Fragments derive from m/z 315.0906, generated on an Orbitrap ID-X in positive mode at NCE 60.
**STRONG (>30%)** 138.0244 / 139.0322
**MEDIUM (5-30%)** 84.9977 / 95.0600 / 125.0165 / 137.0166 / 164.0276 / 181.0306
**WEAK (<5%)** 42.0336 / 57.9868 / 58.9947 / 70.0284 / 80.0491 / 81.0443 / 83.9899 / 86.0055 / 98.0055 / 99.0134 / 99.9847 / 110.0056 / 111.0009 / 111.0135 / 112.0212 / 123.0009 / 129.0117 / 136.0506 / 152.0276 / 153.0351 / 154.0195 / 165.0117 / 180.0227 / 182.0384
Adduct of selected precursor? [M+H]+. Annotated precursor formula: C15H15N4O2S+. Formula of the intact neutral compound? C15H14N4O2S. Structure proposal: COc1cccc(C=NNC(=O)c2c(C)nc3sccn23)c1.
